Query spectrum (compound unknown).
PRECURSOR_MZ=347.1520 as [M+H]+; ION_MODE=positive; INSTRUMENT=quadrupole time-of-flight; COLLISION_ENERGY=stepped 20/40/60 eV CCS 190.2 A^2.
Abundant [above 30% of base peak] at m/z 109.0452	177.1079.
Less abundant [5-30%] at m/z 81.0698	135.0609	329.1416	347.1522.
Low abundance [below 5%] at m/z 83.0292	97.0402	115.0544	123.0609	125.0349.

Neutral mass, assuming [M+H]+: 347.1520 - 1.0073 = 346.1447 Da.
Mass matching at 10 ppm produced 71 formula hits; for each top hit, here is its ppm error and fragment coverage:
C10H19FN10OS -0.2 ppm, 100%
C14H20F2N4O4 -1.6 ppm, 100%
C17H19FN4O3 +1.7 ppm, 100%
C15H24FN2O4P -3.0 ppm, 100%
C12H20ClFN8O +4.2 ppm, 100%
Tied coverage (C17H19FN4O3 / C14H20F2N4O4). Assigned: C17H19FN4O3 | +1.7 ppm | RDBE 10
Top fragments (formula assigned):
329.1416 C17H18FN4O2+, loss of water (H2O)
177.1079 C12H14F+, loss of C5H6N4O3
135.0609 C9H8F+, loss of C8H12N4O3
109.0452 C7H6F+, loss of C10H14N4O3; fluorobenzyl
81.0698 C6H9+, loss of C11H11FN4O3
Fragment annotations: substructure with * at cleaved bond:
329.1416 *C(=O)c1cn(CC(=O)NC(c2ccccc2F)C2CCCC2)nn1
177.1079 *C(c1ccccc1F)C1CCCC1
109.0452 *C(*)c1ccccc1F
81.0698 *C(*)C1CCCC1
Our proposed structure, n1nc(C(=O)O)cn1CC(=O)NC(c1ccccc1F)C1CCCC1, matches the formula C17H19FN4O3.
